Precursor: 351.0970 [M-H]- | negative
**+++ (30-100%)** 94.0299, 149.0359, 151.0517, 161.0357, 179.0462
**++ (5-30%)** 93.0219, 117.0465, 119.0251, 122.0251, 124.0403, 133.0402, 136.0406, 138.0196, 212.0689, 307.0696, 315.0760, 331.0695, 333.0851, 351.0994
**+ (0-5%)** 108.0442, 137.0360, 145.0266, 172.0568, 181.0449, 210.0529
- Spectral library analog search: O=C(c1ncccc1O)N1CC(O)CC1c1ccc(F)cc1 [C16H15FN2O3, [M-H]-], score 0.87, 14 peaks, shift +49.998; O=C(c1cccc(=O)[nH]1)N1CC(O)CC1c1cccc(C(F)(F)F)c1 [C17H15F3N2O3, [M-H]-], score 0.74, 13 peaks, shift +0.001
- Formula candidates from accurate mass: C14H16F4N2O4 (-1.0 ppm), C17H15F3N2O3 (+2.3 ppm), C18H22FO2PS (-5.5 ppm), C17H21O6P (-9.4 ppm); 106 CHNOPSFCl formulas within 10 ppm
- Determine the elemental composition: C17H15F3N2O3
- Main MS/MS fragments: 315.0760 C17H10F3N2O-; 179.0462 C8H7N2O3-; 161.0357 C8H5N2O2-; 151.0517 C7H7N2O2-; 149.0359 C7H5N2O2-; 122.0251 C6H4NO2-; 94.0299 C5H4NO-; 93.0219 C5H3NO-
- Report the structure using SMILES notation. O=C(c1ncccc1O)N1CC(O)CC1c1ccc(C(F)(F)F)cc1
- Instrument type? Bruker timsTOF Pro 2
- CE: 40 eV
- CCS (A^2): 176.9
